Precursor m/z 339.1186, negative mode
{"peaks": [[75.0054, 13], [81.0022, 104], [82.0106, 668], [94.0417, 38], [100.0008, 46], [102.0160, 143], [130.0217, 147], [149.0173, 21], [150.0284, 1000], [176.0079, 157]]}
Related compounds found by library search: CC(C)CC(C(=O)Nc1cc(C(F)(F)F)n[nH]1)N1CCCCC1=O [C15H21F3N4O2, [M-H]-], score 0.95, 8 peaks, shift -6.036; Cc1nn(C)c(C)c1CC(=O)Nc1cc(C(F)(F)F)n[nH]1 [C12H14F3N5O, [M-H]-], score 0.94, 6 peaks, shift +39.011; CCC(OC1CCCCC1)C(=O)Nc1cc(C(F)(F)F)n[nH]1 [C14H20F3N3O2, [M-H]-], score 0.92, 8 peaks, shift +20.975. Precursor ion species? [M-H]-. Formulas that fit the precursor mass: C14H15F3N6O (-0.2 ppm), C13H26Cl2N4S (+1.0 ppm), C21H18F2O2 (-4.7 ppm), C15H24Cl2F2N2 (-7.6 ppm); 68 CHNOPSFCl formulas within 10 ppm. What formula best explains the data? C14H15F3N6O. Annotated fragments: 176.0079 C5HF3N3O-; 150.0284 C4H3F3N3-; 130.0217 C4H2F2N3-. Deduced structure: O=C(Nc1cc(C(F)(F)F)n[nH]1)C1CCN(c2cnccn2)CC1. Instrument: Bruker timsTOF Pro 2. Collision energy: 60 eV. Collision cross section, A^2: 178.0.
